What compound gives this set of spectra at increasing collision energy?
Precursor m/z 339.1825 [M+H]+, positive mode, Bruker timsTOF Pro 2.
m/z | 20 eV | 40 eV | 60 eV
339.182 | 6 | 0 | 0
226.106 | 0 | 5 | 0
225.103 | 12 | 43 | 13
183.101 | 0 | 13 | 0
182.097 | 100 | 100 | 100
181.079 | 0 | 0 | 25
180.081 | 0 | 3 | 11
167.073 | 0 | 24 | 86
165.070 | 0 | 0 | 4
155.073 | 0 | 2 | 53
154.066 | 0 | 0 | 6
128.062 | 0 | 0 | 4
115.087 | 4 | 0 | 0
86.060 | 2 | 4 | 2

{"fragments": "225.103 C14H13N2O+; 182.097 C13H12N+; 180.081 C13H10N+; 167.073 C12H9N+; 155.073 C11H9N+", "formula": "C19H22N4O2", "smiles": "CC(NC(=O)N1CCNC(=O)CC1)c1ccc(-c2cccnc2)cc1"}
